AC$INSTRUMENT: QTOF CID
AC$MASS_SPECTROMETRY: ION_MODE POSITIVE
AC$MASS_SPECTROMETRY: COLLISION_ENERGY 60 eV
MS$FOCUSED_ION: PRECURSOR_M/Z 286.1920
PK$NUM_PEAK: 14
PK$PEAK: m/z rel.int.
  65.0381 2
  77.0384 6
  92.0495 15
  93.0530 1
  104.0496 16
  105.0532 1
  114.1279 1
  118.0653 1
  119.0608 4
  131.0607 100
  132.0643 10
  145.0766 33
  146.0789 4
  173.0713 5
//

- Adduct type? [M+H]+
- Top-ranked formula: C17H23N3O
- Identify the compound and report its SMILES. CCC1CCCCN1C(=O)CCc1nc2ccccc2[nH]1
